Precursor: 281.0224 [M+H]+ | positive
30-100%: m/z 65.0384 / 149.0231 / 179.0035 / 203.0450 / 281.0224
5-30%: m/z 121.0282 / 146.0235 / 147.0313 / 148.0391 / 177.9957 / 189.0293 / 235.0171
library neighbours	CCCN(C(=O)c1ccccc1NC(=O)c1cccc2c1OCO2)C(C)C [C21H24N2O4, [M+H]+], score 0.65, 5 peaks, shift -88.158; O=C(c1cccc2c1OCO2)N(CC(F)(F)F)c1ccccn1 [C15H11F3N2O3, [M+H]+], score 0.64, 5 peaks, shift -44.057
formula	C11H8N2O5S
smiles	O=C(O)CSc1nnc(-c2ccc3c(c2)OCO3)o1
instrument	Orbitrap ID-X, MSn scans merged into one pseudo-MS2
collision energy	stepped or merged NCE 20/30/40/60
